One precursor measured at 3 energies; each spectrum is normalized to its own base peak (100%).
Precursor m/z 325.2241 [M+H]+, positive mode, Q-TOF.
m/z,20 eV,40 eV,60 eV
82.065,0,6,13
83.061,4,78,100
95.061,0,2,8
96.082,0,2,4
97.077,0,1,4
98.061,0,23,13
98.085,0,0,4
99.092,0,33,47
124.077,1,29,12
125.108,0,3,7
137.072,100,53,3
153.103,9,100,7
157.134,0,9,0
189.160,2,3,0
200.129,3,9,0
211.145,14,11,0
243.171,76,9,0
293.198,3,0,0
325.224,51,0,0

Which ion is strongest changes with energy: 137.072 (C7H9N2O+) at the low end, 83.061 (C4H7N2+) at the high end.
formula: C16H28N4O3
smiles: COCC(COC)N1CCN(C(=O)CCn2cc(C)cn2)CC1
